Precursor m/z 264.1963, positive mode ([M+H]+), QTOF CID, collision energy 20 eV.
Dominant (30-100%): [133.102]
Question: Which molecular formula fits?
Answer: C16H25NO2
Question: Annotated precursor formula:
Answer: C16H26NO2+
Question: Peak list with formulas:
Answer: 133.102 C10H13+
Question: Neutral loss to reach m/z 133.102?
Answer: C6H13NO2
Question: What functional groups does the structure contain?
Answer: alcohol; secondary amine; benzene ring
Question: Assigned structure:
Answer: Cc1cc(C)c(CNCC2(O)CCOCC2)c(C)c1
